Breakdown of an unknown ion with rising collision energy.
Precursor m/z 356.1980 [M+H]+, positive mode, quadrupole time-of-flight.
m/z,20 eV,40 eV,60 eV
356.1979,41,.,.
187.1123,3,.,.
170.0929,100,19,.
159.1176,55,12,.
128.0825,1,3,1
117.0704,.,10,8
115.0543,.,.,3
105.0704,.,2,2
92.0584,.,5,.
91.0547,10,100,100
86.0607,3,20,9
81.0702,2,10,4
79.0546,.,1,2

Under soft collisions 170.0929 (C7H12N3O2+) leads; under hard collisions 91.0547 (C7H7+) leads.
formula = C20H25N3O3
smiles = Cc1nc(C2CN(C(=O)C3CCC(c4ccccc4)CC3)CCO2)no1
